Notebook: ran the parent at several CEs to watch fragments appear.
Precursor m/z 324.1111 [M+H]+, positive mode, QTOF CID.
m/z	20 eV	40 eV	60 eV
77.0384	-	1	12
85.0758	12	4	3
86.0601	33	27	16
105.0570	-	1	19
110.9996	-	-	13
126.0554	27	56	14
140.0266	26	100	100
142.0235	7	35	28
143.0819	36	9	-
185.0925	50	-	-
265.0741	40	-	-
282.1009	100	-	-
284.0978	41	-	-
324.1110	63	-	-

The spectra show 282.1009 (C13H17ClN3O2+) as the strongest signal at low energy, with 140.0266 (C7H7ClN+) taking its place at high energy.
Main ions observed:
282.1009 C13H17ClN3O2+; 265.0741 C13H14ClN2O2+; 185.0925 C8H13N2O3+; 143.0819 C6H11N2O2+; 140.0266 C7H7ClN+; 126.0554 C6H8NO2+; 110.9996 C6H4Cl+; 105.0570 C7H7N+
Proposed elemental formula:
C15H18ClN3O3
Candidate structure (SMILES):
CC(=O)NCCNC(=O)C1CC(=O)N(c2cccc(Cl)c2)C1
